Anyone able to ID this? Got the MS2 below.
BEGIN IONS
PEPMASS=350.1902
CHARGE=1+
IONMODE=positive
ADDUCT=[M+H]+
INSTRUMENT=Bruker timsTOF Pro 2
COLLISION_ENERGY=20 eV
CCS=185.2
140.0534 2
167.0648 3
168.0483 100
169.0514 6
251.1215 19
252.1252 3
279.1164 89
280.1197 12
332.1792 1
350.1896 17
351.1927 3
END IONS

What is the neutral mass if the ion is [M+H]+? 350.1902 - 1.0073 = 349.1829 Da.
Of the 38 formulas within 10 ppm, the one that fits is C18H27N3O2S (+1.5 ppm, RDBE 7).
Diagnostic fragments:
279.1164 C14H19N2O2S+, loss of C4H9N
251.1215 C13H19N2OS+, loss of C5H9NO
168.0483 C8H10NOS+, loss of C10H18N2O
167.0648 C8H11N2S+, loss of C10H17NO2
Suggested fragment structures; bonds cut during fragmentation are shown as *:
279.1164 *C(=O)C1(NC(=O)CCCc2csc(C)n2)CCCC1
251.1215 *C1(NC(=O)CCCc2csc(C)n2)CCCC1
168.0483 *C(=O)CCCc1csc(C)n1
Record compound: N-(cyclopropylmethyl)-1-[4-(2-methyl-1,3-thiazol-4-yl)butanamido]cyclopentane-1-carboxamide [C18H27N3O2S] Cc1nc(CCCC(=O)NC2(C(=O)NCC3CC3)CCCC2)cs1
